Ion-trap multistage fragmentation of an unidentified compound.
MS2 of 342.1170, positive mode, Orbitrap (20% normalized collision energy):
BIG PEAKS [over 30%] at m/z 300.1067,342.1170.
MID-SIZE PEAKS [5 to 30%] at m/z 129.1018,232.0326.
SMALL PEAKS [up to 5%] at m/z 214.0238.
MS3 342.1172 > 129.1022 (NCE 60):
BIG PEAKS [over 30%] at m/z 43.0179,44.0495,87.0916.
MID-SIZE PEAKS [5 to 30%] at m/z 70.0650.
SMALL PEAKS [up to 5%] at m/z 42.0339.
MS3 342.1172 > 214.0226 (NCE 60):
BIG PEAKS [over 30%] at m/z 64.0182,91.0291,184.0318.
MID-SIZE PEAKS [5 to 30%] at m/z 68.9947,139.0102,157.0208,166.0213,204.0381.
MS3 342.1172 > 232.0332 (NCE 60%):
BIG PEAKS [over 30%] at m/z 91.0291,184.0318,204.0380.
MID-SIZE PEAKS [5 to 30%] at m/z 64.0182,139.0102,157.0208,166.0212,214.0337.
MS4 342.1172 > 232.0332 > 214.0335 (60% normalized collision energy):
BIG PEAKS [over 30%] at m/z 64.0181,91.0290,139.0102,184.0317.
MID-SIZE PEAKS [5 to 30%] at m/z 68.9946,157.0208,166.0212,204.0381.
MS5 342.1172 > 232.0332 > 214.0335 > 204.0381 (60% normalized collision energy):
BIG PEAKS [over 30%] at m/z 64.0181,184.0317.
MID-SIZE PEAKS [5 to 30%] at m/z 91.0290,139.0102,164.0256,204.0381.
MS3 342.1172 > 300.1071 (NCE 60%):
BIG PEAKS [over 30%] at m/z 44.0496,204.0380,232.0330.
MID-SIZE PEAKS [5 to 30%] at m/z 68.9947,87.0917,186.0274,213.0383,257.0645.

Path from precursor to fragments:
C14H15F3N5O2+ -(C8H2F3N3O)-> C6H13N2O+
C14H15F3N5O2+ -(C6H12N2O)-> C8H3F3N3O+
C14H15F3N5O2+ -(C2H2O)-> C12H13F3N5O+
ADDUCT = [M+H]+
FORMULA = C14H14F3N5O2
SMILES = CC(=O)N1CCN(C(=O)c2cncc3[nH]c(C(F)(F)F)nc23)CC1
